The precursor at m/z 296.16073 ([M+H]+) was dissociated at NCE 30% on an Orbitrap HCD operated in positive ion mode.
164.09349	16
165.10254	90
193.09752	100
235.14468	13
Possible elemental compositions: C14H21N3O4 (+0.8 ppm), C12H23F2N3OS (+1.6 ppm), C11H22FN3O5 (-3.0 ppm), C17H20F3N (-4.5 ppm); 10 CHNOPSFCl formulas within 5 ppm. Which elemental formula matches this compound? C14H21N3O4. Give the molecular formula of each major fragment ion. 235.14468 C13H19N2O2+, 193.09752 C10H13N2O2+, 165.10254 C9H13N2O+. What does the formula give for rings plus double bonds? 6. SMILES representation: CC(CC12CCCN1C(=O)C1CCCN1C2=O)OC(N)=O.
